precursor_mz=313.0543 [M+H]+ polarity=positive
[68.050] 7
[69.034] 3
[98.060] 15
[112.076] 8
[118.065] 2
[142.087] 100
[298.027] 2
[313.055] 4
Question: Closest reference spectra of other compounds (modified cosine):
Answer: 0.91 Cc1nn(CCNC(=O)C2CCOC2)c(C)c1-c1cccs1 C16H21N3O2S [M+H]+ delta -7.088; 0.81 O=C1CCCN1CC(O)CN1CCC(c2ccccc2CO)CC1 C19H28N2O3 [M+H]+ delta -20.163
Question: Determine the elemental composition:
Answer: C13H17BrN2O2
Question: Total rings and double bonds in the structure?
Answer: 6
Question: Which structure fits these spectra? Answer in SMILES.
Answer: O=C(NCCNc1cccc(Br)c1)C1CCOC1
Question: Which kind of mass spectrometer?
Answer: Bruker timsTOF Pro 2
Question: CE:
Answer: stepped 20/40/60 eV
Question: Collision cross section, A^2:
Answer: 166.3
